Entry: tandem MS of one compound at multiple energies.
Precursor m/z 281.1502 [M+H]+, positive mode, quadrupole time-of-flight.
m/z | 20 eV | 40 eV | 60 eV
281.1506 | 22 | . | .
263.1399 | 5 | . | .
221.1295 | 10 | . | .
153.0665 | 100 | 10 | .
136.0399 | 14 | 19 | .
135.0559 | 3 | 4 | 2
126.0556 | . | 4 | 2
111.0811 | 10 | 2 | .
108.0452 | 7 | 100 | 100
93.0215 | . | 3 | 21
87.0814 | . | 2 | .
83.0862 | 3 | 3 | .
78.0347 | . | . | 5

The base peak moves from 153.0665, C7H9N2O2+, at the lowest energy to 108.0452, C6H6NO+, at the highest.
What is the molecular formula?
C14H20N2O4
Report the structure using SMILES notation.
c1c(OC)ccnc1C(=O)NC(C)(CC(=O)O)C(C)C
